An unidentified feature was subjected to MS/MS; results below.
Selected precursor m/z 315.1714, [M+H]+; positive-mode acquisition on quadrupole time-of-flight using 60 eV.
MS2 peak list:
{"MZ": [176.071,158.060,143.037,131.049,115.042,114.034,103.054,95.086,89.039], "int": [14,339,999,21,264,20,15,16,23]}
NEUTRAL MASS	314.1630
PRECURSOR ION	C18H23N2O3+
FRAGMENTS	158.060 C10H8NO+, 143.037 C9H5NO+, 115.042 C8H5N+
FORMULA	C18H22N2O3
RDBE	9
GROUPS	amide; alcohol; methoxy; benzene ring; pyridine
SMILES	COc1nc(C(=O)NCC2CCCCC2O)cc2ccccc12
